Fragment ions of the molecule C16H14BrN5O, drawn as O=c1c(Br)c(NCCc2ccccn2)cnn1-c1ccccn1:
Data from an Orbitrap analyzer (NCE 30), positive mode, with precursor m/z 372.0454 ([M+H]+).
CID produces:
s [> 30 %]: 106.0652 [C7H8N+] / 121.0397
m [5–30 %]: 95.0603 / 145.0762 / 172.0871 / 198.0663 [C11H8N3O+] / 199.0616 [C10H7N4O+] / 252.0133 / 264.1246 [C15H14N5+] / 278.9880 [C10H8BrN4O+] / 292.1198 [C16H14N5O+] / 372.0453 [C16H15BrN5O+]
w [≤ 5 %]: 96.0445 / 105.0448 / 146.0714 [C8H8N3+] / 174.0664 [C9H8N3O+] / 187.0617 [C9H7N4O+] / 196.0871 / 266.9879 [C9H8BrN4O+] / 275.0932 [C16H11N4O+]
